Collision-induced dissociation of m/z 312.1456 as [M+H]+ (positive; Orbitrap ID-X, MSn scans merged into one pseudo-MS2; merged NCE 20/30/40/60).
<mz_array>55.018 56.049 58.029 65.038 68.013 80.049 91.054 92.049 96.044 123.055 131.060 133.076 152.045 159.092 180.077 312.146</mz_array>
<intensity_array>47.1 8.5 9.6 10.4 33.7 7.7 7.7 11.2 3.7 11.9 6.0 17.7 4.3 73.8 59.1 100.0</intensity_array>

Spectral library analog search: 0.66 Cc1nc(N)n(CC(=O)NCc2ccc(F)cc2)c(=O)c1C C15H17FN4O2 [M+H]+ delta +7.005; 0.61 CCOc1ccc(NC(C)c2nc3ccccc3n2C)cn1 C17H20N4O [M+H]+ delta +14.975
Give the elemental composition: C16H17N5O2
Formula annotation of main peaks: 180.077 C8H10N3O2+; 159.092 C10H11N2+; 133.076 C8H9N2+
functional_groups: benzene ring; imidazole; pyrimidine
Inferred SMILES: Cc1nc2ccccc2n1C1CN(c2cc(=O)n(C)c(=O)[nH]2)C1
